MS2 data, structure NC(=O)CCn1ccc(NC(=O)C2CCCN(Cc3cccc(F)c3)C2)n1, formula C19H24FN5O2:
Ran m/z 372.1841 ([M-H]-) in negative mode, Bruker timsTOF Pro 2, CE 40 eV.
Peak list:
+++ (over 30%): m/z 82.0412 301.1485
++ (5 to 30%): m/z 108.0198
+ (up to 5%): m/z 164.0839 218.0986
CCS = 197.3
